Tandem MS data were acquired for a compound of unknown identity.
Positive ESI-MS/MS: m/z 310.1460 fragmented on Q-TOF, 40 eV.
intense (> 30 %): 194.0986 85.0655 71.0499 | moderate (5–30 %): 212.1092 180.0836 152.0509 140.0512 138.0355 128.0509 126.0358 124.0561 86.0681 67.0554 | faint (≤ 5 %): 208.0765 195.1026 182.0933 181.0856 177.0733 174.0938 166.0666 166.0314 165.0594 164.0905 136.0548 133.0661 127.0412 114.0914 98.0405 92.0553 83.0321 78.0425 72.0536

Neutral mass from [M+H]+: 310.1460 - 1.0073 = 309.1387 Da.
Formula: C16H20FNO4, +3.5 ppm, RDBE 7 (one of 29 candidates at 10 ppm).
My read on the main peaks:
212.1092 C11H15FNO2+, loss of C5H6O2
194.0986 C11H13FNO+, loss of C5H8O3
180.0836 C10H11FNO+, loss of C6H10O3
152.0509 C8H7FNO+, loss of C8H14O3
140.0512 C7H7FNO+, loss of C9H14O3
128.0509 C6H7FNO+, loss of C10H14O3
126.0358 C6H5FNO+, loss of C10H16O3
85.0655 C5H9O+, loss of C11H12FNO3
71.0499 C4H7O+, loss of C12H14FNO3
Record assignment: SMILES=O=C(Nc1cc(F)ccc1OCC1CCCO1)C1CCCO1; formula=C16H20FNO4
